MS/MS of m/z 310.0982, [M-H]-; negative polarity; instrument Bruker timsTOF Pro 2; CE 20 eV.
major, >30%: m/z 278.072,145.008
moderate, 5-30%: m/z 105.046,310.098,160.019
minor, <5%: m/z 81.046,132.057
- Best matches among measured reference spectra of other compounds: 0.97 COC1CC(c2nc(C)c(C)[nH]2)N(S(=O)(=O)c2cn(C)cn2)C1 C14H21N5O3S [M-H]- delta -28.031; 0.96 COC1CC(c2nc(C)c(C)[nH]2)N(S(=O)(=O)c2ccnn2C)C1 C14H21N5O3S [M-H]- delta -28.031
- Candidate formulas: C10H11F2N9O (0.0 ppm), C12H17N5O3S (+0.9 ppm), C13H18N3O4P (+6.4 ppm), C19H18ClNO (-7.1 ppm), C8H19ClN7O2P (+9.1 ppm); 42 CHNOPSFCl formulas within 10 ppm
- Formula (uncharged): C12H17N5O3S
- Main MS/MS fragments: 278.072 C11H12N5O2S-; 160.019 C4H6N3O2S-; 145.008 C4H5N2O2S-; 105.046 C6H5N2-; 81.046 C4H5N2-
- Annotation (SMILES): COC1CC(c2ncc[nH]2)N(S(=O)(=O)c2cn(C)cn2)C1
